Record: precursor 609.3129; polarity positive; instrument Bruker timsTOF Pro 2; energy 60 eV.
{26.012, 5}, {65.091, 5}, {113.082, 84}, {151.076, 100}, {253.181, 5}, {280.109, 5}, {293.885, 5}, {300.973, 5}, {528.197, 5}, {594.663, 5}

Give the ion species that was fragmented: [2M+H]+. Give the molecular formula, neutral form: C15H20N4O3. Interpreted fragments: 151.076 C9H11O2+; 113.082 C4H9N4+. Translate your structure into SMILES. c1cc(CCC(=O)NCc2n[nH]c(C)n2)cc(OC)c1OC.
